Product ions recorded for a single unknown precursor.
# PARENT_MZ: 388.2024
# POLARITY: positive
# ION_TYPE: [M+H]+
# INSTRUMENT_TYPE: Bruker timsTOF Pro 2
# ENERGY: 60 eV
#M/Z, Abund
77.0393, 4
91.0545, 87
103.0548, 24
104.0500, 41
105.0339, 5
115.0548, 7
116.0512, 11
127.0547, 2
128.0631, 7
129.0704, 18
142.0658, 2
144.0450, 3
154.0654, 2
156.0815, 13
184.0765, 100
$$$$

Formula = C24H25N3O2
Smiles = O=C(c1nc(-c2ccccc2)oc1C1CC1)N1CCN(Cc2ccccc2)CC1
